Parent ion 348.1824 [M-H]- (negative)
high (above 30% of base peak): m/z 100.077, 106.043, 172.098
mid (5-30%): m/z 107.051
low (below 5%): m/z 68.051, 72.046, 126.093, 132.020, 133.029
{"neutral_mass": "349.1889", "formula": "C19H27NO5", "fragments": "172.098 C8H14NO3-; 107.051 C7H7O-; 106.043 C7H6O-; 100.077 C5H10NO-; 72.046 C3H6NO-", "smiles": "CC(C)Oc1ccccc1CC(=O)N(CCC(=O)O)C1CCOCC1", "instrument": "Bruker timsTOF Pro 2", "collision_energy": "60 eV", "ccs": "188.9"}
